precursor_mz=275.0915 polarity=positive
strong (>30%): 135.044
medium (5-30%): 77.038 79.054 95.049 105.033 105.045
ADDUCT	[M+H]+
CANDIDATE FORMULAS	C15H14O5 (+0.4 ppm), C16H18S2 (-2.8 ppm), C9H20Cl2N2O3 (-3.2 ppm), C8H11F5N4O (-3.9 ppm), C9H15N4O4P (+4.1 ppm); 18 CHNOPSFCl formulas within 5 ppm
FORMULA	C15H14O5
FRAGMENTS	135.044 C8H7O2+, 105.033 C7H5O+, 95.049 C6H7O+, 79.054 C6H7+, 77.038 C6H5+
DIAGNOSTIC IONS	135.044 = methylenedioxybenzyl or methoxybenzoyl; 77.038 = phenyl
CLASS	Kavalactones
GROUPS	methoxy; benzene ring
SMILES	COc1cc(CCc2ccc3c(c2)OCO3)oc(=O)c1
NAME	6-[2-(1,3-benzodioxol-5-yl)ethyl]-4-methoxypyran-2-one
INSTRUMENT	Orbitrap ID-X
COLLISION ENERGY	NCE 60%
